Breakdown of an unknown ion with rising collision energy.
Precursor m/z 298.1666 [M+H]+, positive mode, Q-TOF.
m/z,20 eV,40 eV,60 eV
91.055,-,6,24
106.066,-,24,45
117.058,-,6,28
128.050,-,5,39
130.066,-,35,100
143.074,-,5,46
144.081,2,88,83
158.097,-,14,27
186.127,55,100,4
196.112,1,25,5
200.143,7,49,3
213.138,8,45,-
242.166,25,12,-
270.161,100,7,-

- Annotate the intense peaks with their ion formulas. 200.143 C14H18N+; 196.112 C14H14N+; 186.127 C13H16N+; 158.097 C11H12N+; 144.081 C10H10N+; 143.074 C10H9N+; 130.066 C9H8N+; 128.050 C9H6N+
- Which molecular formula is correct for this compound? C16H19N5O
- Which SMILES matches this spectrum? CC12CCCCC1N(C(=O)Cn1cnnn1)c1ccccc12
